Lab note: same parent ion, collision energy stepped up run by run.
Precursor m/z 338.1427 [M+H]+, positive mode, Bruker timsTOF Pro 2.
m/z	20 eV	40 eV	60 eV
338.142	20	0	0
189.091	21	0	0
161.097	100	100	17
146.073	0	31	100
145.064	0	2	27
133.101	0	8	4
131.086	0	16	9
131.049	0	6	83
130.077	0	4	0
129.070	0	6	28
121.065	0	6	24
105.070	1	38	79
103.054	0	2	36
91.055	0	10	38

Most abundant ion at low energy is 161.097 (C11H13O+); at high energy it is 146.073 (C10H10O+).
Peak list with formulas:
189.091 C12H13O2+; 161.097 C11H13O+; 146.073 C10H10O+; 145.064 C10H9O+; 131.086 C10H11+; 131.049 C9H7O+; 129.070 C10H9+; 121.065 C8H9O+
Predicted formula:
C17H23NO4S
Molecular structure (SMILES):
COc1cc(C2(C(=O)NCC3CCS(=O)(=O)C3)CC2)ccc1C
